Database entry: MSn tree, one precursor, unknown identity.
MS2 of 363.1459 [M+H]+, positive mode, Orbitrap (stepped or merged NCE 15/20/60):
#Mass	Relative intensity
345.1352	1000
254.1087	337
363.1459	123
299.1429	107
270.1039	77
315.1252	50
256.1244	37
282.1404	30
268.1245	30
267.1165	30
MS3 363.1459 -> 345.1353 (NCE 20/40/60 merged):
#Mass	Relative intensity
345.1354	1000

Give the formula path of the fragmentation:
C17H20FN4O4+ -(H2O)-> C17H18FN4O3+
Question: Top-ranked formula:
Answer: C17H19FN4O4
Question: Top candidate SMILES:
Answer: CC(C)(O)c1ncc(-c2cc([N+](=O)[O-])c(N)c(C3CCCO3)c2F)cn1
